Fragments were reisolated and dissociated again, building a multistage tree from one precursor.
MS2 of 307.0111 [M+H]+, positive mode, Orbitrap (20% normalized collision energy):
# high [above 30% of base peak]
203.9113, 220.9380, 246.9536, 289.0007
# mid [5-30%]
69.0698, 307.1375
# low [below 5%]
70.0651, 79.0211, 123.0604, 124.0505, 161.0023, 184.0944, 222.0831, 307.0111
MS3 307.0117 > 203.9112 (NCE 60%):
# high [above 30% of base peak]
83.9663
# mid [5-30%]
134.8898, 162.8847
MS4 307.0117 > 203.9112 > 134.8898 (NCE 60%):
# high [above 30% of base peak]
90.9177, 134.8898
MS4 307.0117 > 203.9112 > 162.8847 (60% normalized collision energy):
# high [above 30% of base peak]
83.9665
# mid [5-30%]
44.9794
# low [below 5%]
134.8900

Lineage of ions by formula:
C10H16BrN2O2S+ -(C5H13NO)-> C5H3BrNOS+ -(C2H3N)-> C3BrOS+
formula	C10H15BrN2O2S
smiles	Cc1nsc(Br)c1C(=O)NC(C)CC(C)O
